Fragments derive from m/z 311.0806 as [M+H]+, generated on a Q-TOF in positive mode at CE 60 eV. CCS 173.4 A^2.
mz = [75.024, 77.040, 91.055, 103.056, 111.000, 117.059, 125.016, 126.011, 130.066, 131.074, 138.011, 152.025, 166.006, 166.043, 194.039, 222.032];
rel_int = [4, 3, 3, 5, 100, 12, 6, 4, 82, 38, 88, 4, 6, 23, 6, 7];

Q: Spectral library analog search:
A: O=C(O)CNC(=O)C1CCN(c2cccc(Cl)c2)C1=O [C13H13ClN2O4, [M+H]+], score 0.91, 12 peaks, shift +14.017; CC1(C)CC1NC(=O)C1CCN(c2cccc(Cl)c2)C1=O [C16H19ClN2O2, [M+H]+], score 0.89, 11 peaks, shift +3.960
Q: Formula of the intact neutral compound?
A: C14H15ClN2O4
Q: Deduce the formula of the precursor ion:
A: C14H16ClN2O4+
Q: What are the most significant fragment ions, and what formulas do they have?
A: 166.043 C9H9ClN+, 138.011 C7H5ClN+, 131.074 C9H9N+, 130.066 C9H8N+, 111.000 C6H4Cl+
Q: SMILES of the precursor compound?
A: CC(NC(=O)C1CCN(c2cccc(Cl)c2)C1=O)C(=O)O
Q: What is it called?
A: (2S)-2-{[1-(3-chlorophenyl)-2-oxopyrrolidin-3-yl]formamido}propanoic acid
